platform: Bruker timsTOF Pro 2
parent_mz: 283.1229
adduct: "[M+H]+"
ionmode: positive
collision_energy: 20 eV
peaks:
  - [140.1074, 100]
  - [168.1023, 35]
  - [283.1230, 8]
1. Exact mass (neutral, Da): 282.1150
2. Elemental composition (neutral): C12H18N4O2S
3. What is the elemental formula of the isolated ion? C12H19N4O2S+
4. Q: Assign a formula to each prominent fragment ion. 168.1023 C9H14NO2+, 140.1074 C8H14NO+
5. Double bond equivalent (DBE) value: 6
6. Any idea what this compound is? 3-methyl-N-(3-methyl-1,2,4-thiadiazol-5-yl)-2-(2-oxopyrrolidin-1-yl)butanamide
7. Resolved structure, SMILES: Cc1nsc(NC(=O)C(C(C)C)N2CCCC2=O)n1
